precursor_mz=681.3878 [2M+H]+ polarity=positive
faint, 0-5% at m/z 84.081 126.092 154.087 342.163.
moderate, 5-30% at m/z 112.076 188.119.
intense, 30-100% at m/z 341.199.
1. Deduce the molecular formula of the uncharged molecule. C19H24N4O2
2. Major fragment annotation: 341.199 C19H25N4O2+; 188.119 C11H14N3+; 112.076 C6H10NO+
3. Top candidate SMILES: CC(=O)N1CCC(C(=O)Nc2cc(-c3cc(C)cc(C)c3)n[nH]2)CC1
4. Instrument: Bruker timsTOF Pro 2
5. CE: stepped 20/40/60 eV
6. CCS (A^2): 259.3
